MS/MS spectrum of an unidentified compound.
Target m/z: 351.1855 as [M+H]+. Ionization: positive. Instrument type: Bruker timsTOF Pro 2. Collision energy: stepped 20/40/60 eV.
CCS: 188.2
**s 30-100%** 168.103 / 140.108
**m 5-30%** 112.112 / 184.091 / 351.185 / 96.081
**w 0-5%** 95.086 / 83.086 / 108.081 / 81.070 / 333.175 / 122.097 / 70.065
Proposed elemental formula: C17H26N4O2S. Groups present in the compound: amide; lactam; secondary amine; piperidine; thiazole. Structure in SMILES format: O=C(CN1CCCCCCC1=O)Nc1ncc(C2CCNCC2)s1.
